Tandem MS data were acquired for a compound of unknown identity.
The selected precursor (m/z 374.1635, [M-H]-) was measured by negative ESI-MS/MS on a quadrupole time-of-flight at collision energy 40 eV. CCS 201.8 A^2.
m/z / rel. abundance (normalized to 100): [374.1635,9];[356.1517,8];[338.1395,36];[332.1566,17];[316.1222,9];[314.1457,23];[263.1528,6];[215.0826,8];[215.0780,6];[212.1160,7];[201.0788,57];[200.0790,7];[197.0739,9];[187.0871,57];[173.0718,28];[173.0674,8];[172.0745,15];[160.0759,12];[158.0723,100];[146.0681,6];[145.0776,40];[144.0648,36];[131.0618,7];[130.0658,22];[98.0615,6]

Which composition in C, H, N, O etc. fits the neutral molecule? C21H21N5O2
Functional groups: amide; benzene ring; pyridine; pyrazole
Please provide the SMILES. CC(=O)Nc1cccc2c1CCN(C(=O)c1cncc(-c3cnn(C)c3)c1)C2
